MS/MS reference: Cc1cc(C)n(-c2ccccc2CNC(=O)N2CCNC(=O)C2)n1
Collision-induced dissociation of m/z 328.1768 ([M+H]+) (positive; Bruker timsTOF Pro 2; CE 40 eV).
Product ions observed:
High [over 30%]: 185.1081. Mid [5 to 30%]: 144.0809 / 170.0840. Low [up to 5%]: 143.0733 / 168.0807 / 169.0792 / 228.1137.
Ion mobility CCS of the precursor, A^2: 179.6
